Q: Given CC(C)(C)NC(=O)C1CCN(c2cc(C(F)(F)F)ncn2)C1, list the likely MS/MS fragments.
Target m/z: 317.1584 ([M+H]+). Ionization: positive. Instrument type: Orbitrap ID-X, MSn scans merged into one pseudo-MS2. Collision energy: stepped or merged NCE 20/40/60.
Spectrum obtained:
317.1582   100% C14H20F3N4O+
261.0958   44% C10H12F3N4O+
244.0693   9% C10H9F3N3O+
197.0759   8%
216.0744   8% C9H9F3N3+
176.0431   7% C6H5F3N3+
226.0588   4% C10H7F3N3+
232.0694   3% C9H9F3N3O+
57.0698   2% C4H9+
164.0431   2% C5H5F3N3+
